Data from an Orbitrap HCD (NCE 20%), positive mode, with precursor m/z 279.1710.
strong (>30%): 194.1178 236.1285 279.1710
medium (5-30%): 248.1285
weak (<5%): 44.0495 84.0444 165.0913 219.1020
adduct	[M+H]+
formula	C15H22N2O3
smiles	CNCCC(=O)N1CCc2cc(OC)c(OC)cc2C1
